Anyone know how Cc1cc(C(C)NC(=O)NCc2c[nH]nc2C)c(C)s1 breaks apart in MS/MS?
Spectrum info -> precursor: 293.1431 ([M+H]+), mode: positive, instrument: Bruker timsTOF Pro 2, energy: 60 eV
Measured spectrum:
77.0397, 18; 78.0474, 4; 79.0550, 16; 83.0613, 35 C4H7N2+; 91.0552, 41; 93.0712, 3; 95.0617, 50 C5H7N2+; 97.0118, 32 C5H5S+; 99.0270, 8 C5H7S+; 103.0549, 8; 105.0709, 29; 111.0273, 100 C6H7S+; 123.0272, 40 C7H7S+; 124.0355, 65 C7H8S+; 138.0667, 5 C6H8N3O+; 139.0585, 55 C8H11S+
